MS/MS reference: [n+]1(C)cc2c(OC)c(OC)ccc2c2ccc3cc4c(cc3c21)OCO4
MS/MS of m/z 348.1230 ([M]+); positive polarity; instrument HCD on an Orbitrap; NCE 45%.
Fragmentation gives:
BEGIN PEAKS
287.095 / 8
290.082 / 27
303.090 / 8
304.098 / 93
315.090 / 11
316.098 / 13
318.077 / 57
332.093 / 100
333.100 / 35
348.124 / 20
END PEAKS
